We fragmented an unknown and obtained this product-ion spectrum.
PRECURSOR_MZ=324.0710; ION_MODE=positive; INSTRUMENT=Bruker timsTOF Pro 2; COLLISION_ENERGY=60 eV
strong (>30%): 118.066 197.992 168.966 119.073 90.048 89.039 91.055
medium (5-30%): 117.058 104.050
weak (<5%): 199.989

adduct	[M+H]+
neutral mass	323.0633
formula	C14H18BrN3O
rdbe	7
smiles	Cc1cc(Br)ccc1NCc1nc(C(C)(C)C)no1
name	4-bromo-N-[(3-tert-butyl-1,2,4-oxadiazol-5-yl)methyl]-2-methylaniline
